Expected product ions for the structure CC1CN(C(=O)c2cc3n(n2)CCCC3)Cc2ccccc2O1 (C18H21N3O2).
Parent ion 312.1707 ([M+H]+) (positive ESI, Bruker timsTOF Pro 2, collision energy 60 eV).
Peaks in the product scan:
**30-100%** 149.0716 [C8H9N2O+]
**5-30%** 77.0386 [C6H5+], 79.0178 [C5H3O+], 91.0543 [C7H7+]
**0-5%** 148.0874 [C8H10N3+]
CCS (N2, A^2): 172.6
